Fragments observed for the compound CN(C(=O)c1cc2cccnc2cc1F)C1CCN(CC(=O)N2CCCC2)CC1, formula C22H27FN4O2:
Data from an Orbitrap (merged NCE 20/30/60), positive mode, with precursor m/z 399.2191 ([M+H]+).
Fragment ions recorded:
84.0805 21 C5H10N+
96.0806 69 C6H10N+
98.0962 11 C6H12N+
174.0350 100 C10H5FNO+
195.1491 46 C11H19N2O+
257.1088 17 C15H14FN2O+
300.1508 44 C17H19FN3O+
399.2186 68 C22H28FN4O2+
